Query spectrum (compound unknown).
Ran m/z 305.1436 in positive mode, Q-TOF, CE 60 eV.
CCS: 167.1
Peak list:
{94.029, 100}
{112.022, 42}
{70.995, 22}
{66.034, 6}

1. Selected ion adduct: [M+H]+
2. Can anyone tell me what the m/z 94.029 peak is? C5H4NO+
3. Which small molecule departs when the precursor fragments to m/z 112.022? C10H15N3O
4. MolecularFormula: C15H20N4OS
5. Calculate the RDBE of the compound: 8
6. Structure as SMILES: Cc1nc(CN2CCCN(C(=O)c3cc[nH]c3)CC2)cs1
